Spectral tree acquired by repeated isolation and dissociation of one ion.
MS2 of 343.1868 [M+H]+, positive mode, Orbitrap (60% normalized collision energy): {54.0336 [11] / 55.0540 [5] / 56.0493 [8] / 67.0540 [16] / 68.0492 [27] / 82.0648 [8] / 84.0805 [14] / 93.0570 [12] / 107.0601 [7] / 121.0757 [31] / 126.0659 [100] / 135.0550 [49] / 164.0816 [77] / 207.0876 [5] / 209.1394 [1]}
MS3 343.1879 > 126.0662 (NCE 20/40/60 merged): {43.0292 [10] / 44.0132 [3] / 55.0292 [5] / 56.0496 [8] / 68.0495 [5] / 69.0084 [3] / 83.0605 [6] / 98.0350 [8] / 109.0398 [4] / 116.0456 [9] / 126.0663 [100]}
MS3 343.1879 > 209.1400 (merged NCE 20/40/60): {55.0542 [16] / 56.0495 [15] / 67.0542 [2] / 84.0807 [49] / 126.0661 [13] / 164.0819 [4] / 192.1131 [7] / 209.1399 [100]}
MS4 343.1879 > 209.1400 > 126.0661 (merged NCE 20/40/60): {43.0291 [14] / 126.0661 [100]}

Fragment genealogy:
C17H23N6O2+ -(C12H15N3O)-> C5H8N3O+
C17H23N6O2+ -(C7H6N2O)-> C10H17N4O+ -(C5H9N)-> C5H8N3O+
- Which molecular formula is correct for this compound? C17H22N6O2
- Deduced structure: C1(c2nn(C3CCN(C(=O)NCc4ccncc4)CC3)c(=O)[nH]2)CC1
